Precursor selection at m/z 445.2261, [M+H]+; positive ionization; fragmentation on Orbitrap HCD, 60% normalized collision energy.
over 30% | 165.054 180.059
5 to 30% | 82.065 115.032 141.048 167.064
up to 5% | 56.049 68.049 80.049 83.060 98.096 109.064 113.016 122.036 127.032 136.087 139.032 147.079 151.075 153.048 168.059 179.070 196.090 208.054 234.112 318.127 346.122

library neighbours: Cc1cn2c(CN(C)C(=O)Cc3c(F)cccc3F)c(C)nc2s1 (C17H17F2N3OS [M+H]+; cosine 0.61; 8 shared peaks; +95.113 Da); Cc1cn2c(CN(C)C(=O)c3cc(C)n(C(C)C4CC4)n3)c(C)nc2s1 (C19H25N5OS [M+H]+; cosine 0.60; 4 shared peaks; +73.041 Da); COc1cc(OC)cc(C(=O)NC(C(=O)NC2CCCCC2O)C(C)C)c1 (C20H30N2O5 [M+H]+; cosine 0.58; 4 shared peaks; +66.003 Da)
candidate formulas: C21H34F2N4S2 (-1.1 ppm), C23H32N4O3S (-1.5 ppm), C23H35ClF2N2S (+2.4 ppm), C19H34ClN6O2P (+4.2 ppm); 70 CHNOPSFCl formulas within 5 ppm
formula: C23H32N4O3S
smiles: COc1ccc(C(=O)N2CCN(c3nc(CN4CCC(C)CC4)cs3)CC2)c(OC)c1
name: 1-(2,4-DIMETHOXYBENZOYL)-4-{4-[(4-METHYLPIPERIDIN-1-YL)METHYL]-1,3-THIAZOL-2-YL}PIPERAZINE
